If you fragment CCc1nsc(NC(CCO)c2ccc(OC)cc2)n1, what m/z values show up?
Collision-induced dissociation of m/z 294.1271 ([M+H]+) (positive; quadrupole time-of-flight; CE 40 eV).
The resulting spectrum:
#mass | rel. int.
77.039 | 22
79.055 | 34
91.054 | 38
103.055 | 32
105.070 | 113
120.057 | 55
121.065 | 999
130.044 | 29
135.081 | 429
147.081 | 66
165.091 | 34
